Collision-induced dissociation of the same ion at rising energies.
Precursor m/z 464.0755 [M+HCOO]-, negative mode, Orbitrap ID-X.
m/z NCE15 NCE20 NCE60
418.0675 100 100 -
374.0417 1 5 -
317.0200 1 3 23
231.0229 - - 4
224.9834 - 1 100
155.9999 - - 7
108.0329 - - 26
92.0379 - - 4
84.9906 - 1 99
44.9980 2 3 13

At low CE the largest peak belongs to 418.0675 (C16H15F3N3O5S-); by high CE, 224.9834 (C7H4F3O3S-) is largest.
FORMULA: C16H16F3N3O5S
SMILES: CC(O)CNC(=O)c1ncc(S(=O)(=O)c2ccc(OC(F)(F)F)cc2)cc1N
